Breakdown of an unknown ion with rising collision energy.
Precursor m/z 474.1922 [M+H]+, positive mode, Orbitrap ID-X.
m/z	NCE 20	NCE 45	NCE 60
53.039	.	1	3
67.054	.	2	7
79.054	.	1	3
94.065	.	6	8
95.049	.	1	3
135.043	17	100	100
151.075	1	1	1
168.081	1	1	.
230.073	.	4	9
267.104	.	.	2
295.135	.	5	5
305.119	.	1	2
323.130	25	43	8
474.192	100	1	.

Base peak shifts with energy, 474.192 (C26H25FN5O3+) first, then 135.043 (C8H7O2+) at the top of the ramp.
{"fragments": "323.130 C18H16FN4O+; 135.043 C8H7O2+", "formula": "C26H24FN5O3", "smiles": "c1cc2c(cc1CNC(=O)C1CCCN(c3nccn4nc(-c5ccc(F)cc5)cc34)C1)OCO2", "name": "N-[(2H-1,3-BENZODIOXOL-5-YL)METHYL]-1-[2-(4-FLUOROPHENYL)PYRAZOLO[1,5-A]PYRAZIN-4-YL]PIPERIDINE-3-CARBOXAMIDE"}
